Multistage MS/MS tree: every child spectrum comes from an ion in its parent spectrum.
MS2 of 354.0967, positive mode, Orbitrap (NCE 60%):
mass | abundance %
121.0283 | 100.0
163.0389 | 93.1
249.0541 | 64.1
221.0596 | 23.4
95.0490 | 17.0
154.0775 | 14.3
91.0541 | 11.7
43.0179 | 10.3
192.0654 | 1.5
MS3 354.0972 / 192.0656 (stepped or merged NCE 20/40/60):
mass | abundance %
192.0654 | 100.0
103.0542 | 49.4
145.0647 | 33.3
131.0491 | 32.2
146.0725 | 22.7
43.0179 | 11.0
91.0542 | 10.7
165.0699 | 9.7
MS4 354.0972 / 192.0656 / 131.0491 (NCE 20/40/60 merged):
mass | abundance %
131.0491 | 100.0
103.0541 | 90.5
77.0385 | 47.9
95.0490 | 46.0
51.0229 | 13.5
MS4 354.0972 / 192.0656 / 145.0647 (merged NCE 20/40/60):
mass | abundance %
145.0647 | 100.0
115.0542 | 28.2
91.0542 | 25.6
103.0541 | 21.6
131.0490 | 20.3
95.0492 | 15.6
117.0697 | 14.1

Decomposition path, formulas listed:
C19H16NO6+, minus C9H6O3 gives C10H10NO3+, minus CH3NO2 gives C9H7O+
C19H16NO6+, minus C9H6O3 gives C10H10NO3+, minus HNO2 gives C10H9O+
1. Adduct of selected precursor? [M+H]+
2. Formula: C19H15NO6
3. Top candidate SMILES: CC(=O)CC(c1ccc([N+](=O)[O-])cc1)c1c(O)c2ccccc2oc1=O
4. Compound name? Acenocoumarol
